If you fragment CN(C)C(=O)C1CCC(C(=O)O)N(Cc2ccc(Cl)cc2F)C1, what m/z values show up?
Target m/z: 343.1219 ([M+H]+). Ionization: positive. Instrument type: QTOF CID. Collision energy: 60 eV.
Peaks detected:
Faint, ≤ 5 %: 83.0291, 116.9902
Moderate, 5–30 %: 107.0294 [C7H4F+], 108.0369 [C7H5F+]
Intense, > 30 %: 143.0062 [C7H5ClF+]
